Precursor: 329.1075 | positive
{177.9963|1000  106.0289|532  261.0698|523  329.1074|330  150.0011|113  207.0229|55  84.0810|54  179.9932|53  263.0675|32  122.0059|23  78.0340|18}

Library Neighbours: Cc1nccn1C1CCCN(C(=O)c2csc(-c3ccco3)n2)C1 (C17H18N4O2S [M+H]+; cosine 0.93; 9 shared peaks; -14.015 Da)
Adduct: [M+H]+
Candidate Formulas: C7H16F4N4O6 (-1.1 ppm), C16H16N4O2S (+2.5 ppm), C15H21ClN2O2S (-3.1 ppm), C11H17ClN8S (+5.1 ppm), C13H20N4O2S2 (-7.8 ppm); 75 CHNOPSFCl formulas within 10 ppm
Formula: C16H16N4O2S
Smiles: O=C(c1csc(-c2ccco2)n1)N1CCCC(n2cccn2)C1
Instrument: Bruker timsTOF Pro 2
Collision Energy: 20/40/60 eV combined
Ccs: 172.3
